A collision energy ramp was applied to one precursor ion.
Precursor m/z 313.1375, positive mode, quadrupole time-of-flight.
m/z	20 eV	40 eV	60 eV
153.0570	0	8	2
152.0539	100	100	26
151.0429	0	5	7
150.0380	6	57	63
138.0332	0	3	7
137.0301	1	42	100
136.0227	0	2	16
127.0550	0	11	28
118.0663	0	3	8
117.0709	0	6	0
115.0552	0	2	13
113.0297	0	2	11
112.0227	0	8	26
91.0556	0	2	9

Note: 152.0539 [C8H10NS+] is the top peak at low CE, replaced by 137.0301 [C7H7NS+] once the energy is high.
{"adduct": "[M+H]+", "formula": "C18H20N2OS", "smiles": "Cc1cnc(C(NC(=O)C2CC2c2ccccc2)C2CC2)s1", "name": "N-[cyclopropyl(5-methyl-1,3-thiazol-2-yl)methyl]-2-phenylcyclopropane-1-carboxamide"}
